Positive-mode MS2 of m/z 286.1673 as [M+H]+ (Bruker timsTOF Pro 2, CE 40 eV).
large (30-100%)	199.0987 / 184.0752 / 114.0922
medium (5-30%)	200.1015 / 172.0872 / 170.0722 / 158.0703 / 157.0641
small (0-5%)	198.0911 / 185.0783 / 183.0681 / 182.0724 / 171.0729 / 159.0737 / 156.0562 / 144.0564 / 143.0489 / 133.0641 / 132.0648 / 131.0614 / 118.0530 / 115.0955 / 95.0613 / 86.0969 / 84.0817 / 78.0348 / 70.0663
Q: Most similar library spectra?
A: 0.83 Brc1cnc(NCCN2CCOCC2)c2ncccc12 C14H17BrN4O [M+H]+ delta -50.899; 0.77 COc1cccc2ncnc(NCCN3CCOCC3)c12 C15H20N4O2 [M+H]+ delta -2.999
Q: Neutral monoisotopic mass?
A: 285.1590
Q: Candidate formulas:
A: C13H24N3O2P (-2.1 ppm), C15H19N5O (+3.7 ppm), C11H24FNO6 (+4.4 ppm), C10H25FN3O3P (-6.1 ppm); 14 CHNOPSFCl formulas within 10 ppm
Q: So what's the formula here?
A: C15H19N5O
Q: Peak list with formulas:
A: 199.0987 C11H11N4+; 172.0872 C10H10N3+; 170.0722 C10H8N3+; 158.0703 C9H8N3+; 114.0922 C6H12NO+
Q: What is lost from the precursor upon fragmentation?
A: C4H9NO (morpholine) to 199.0987
Q: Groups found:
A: tertiary amine; nitrile; pyridine; morpholine; imidazole
Q: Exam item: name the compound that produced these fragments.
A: 2-{methyl[2-(morpholin-4-yl)ethyl]amino}imidazo[1,2-a]pyridine-3-carbonitrile
Q: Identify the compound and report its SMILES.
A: c1cccc2nc(N(C)CCN3CCOCC3)c(C#N)n12
